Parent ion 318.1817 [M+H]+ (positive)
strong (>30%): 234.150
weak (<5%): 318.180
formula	C17H23N3O3
smiles	OC1CC(c2nc(C)no2)N(CC(O)CCc2ccccc2)C1
instrument	Bruker timsTOF Pro 2
collision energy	20 eV
ccs	175.2
